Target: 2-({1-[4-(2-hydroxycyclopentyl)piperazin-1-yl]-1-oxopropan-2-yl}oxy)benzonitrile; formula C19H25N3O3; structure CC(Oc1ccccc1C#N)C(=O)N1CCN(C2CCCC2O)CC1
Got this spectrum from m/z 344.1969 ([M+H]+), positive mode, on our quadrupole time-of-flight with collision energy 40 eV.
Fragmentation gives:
-----
mz 85.0750 abund 127 C4H9N2+
mz 96.0815 abund 354 C6H10N+
mz 99.0684 abund 145 C5H9NO+
mz 100.0761 abund 200 C5H10NO+
mz 109.0892 abund 220 C7H11N+
mz 110.0967 abund 203 C7H12N+
mz 113.1081 abund 156 C6H13N2+
mz 114.0919 abund 999 C6H12NO+
mz 125.0845 abund 169 C7H11NO+
mz 128.1076 abund 102 C7H14NO+
mz 146.0608 abund 753 C9H8NO+
mz 151.1237 abund 329 C9H15N2+
mz 153.1388 abund 117 C9H17N2+
mz 169.1341 abund 104 C9H17N2O+
mz 179.1185 abund 122 C10H15N2O+
mz 193.1345 abund 167 C11H17N2O+
mz 207.1496 abund 142 C12H19N2O+
mz 217.0984 abund 157 C12H13N2O2+
mz 260.1401 abund 203 C14H18N3O2+
mz 326.1873 abund 245 C19H24N3O2+
-----
CCS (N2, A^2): 178.6
